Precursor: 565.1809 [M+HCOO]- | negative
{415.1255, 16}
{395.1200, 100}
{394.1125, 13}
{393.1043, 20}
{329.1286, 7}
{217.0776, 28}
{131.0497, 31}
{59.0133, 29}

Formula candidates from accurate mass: C26H27F3N2O6 (+1.1 ppm), C22H32ClF2N4O4P (+1.8 ppm), C33H21FN6 (+2.9 ppm), C13H29F5N8O6S (-4.6 ppm); 226 CHNOPSFCl formulas within 5 ppm. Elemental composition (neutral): C26H27F3N2O6. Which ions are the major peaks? 131.0497 C9H7O-; 59.0133 C2H3O2-. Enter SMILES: CC(C)(CO)c1cc2cc(NC(=O)C3(c4ccc5c(c4)OC(F)(F)O5)CC3)c(F)cc2n1CC(O)CO. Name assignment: Tezacaftor. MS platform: Orbitrap ID-X. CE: NCE 60.
